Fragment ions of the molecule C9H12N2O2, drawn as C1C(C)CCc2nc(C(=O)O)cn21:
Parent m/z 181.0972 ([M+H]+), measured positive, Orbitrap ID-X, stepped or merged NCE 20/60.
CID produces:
mass/charge  Int.  Annotation
52.018  3
80.037  4  C4H4N2+
93.044  5  C5H5N2+
121.039  7  C6H5N2O+
121.076  5  C7H9N2+
125.034  8  C5H5N2O2+
139.050  13  C6H7N2O2+
181.097  100  C9H13N2O2+
